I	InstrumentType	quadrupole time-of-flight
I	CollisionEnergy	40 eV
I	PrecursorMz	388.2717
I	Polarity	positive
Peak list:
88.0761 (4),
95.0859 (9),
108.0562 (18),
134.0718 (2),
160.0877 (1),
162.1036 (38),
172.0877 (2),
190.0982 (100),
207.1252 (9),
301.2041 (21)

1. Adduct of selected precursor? [M+H]+
2. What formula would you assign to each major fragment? 301.2041 C17H25N4O+, 207.1252 C10H15N4O+, 190.0982 C10H12N3O+, 162.1036 C9H12N3+, 108.0562 C5H6N3+
3. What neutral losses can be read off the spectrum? C4H9NO (morpholine) to 301.2041
4. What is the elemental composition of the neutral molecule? C21H33N5O2
5. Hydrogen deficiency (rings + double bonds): 8
6. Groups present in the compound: amide; tertiary amine; aniline nitrogen; piperidine; morpholine
7. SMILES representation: O=C(NCC1(N2CCOCC2)CCCCC1)C1CCN(c2cnccn2)CC1
